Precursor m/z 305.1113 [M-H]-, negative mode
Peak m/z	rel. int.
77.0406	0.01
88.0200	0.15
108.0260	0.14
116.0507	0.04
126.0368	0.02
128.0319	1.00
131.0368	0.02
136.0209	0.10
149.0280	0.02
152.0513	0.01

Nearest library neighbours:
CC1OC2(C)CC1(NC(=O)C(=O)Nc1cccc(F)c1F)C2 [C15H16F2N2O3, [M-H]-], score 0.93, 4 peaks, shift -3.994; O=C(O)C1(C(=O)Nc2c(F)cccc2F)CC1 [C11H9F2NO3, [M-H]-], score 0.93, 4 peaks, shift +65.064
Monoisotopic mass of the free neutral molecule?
306.1180
Candidate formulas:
C17H20FO2P (+0.3 ppm), C19H18N2S (-1.6 ppm), C16H16F2N2O2 (+1.9 ppm), C8H20F2N4O4S (+4.1 ppm), C12H23N2O3PS (+6.1 ppm); 41 CHNOPSFCl formulas within 10 ppm
Formula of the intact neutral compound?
C16H16F2N2O2
Which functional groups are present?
amide, alcohol, aniline nitrogen, benzene ring, aryl fluoride
Putative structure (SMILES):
Fc1ccc(NC(=O)CN(CCO)c2ccccc2)c(F)c1
Instrument:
Bruker timsTOF Pro 2
Energy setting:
40 eV
CCS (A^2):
169.1
